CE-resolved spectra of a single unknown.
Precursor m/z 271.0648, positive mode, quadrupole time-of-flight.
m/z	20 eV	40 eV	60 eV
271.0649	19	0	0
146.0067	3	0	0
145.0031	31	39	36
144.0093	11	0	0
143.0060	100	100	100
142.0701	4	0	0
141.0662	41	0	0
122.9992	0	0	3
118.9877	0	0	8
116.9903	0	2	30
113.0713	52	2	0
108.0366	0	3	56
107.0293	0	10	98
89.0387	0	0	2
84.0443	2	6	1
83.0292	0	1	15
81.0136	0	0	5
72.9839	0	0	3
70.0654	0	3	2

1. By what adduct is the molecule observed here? [M+H]+
2. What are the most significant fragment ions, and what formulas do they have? 143.0060 C7H5ClF+, 141.0662 C6H9N2O2+, 113.0713 C5H9N2O+, 108.0366 C7H5F+, 107.0293 C7H4F+
3. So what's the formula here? C12H12ClFN2O2
4. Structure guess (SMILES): CC1(C)NC(=O)N(Cc2ccc(Cl)c(F)c2)C1=O
